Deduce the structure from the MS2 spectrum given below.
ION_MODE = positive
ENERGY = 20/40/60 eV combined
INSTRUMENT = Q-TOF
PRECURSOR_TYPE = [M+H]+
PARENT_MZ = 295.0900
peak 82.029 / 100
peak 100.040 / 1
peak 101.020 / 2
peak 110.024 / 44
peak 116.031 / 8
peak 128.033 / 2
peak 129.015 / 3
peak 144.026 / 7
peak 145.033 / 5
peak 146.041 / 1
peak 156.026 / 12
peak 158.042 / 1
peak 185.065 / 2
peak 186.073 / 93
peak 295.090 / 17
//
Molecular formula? C14H12F2N2O3. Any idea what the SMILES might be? C(C(=O)N1CC(C)Oc2cc(F)c(F)cc21)c1ccon1.
